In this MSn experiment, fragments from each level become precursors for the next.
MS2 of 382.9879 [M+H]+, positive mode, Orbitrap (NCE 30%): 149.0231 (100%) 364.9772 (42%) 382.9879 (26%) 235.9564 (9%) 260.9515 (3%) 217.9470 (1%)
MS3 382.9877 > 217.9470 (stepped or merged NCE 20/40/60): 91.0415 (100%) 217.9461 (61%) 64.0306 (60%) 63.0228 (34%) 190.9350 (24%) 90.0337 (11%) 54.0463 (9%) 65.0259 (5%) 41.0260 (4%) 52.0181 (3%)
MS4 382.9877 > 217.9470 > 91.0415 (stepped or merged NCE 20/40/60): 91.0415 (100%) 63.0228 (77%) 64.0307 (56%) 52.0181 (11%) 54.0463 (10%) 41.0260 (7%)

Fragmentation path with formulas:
C14H12IN2O3+ -(C8H7NO3)-> C6H5IN+ -(I)-> C6H5N+
- Anyone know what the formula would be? C14H11IN2O3
- Structure, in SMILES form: O1COc2cc(C(=O)Nc3ccc(I)c(C)n3)ccc21
- What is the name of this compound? N-(5-iodo-6-methylpyridin-2-yl)-1,3-benzodioxole-5-carboxamide
